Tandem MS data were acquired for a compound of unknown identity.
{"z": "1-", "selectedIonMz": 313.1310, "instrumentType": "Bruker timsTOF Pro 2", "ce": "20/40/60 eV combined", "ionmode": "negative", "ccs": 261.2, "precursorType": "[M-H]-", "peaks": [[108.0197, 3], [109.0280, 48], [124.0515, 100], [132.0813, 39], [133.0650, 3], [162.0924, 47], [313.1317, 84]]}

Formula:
C16H18N4O3
What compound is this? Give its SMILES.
COc1cc(NC(=O)N2CCOC(c3ccccc3)C2)ncn1
